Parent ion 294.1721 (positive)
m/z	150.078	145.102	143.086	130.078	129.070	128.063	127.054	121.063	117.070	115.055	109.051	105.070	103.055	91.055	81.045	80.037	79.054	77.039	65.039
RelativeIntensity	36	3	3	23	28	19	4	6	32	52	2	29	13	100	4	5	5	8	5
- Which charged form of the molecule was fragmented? [M+H]+
- Candidate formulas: C17H19N5 (+2.7 ppm), C11H21F2N5O2 (-5.1 ppm), C13H25ClFN3O (-7.5 ppm), C15H29Cl2N (-9.8 ppm); 15 CHNOPSFCl formulas within 10 ppm
- From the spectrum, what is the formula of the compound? C17H19N5
- Annotate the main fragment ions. 150.078 C6H8N5+, 117.070 C9H9+, 115.055 C9H7+, 105.070 C8H9+, 91.055 C7H7+
- 2D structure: Cc1nnc2ccc(NC3C(c4ccccc4)C3(C)C)nn12
- Which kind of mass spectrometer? Bruker timsTOF Pro 2
- Collision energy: 60 eV
- CCS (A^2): 174.8
